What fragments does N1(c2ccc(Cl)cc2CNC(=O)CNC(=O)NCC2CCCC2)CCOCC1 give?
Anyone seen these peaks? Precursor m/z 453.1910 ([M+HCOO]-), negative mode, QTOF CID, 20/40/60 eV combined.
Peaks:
{{73.041, 7%}|{99.056, 9%}|{126.996, 2%}|{156.022, 6%}|{213.044, 53%}|{264.089, 2%}|{282.101, 79%}|{407.186, 100%}|{409.179, 2%}|{453.190, 6%}}
CCS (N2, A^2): 203.2
